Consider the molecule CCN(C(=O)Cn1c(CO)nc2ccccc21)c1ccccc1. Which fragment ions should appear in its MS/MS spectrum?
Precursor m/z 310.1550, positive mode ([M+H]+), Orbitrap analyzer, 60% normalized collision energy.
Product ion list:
91.0542,10; 106.0648,32; 134.0961,100; 145.0757,40
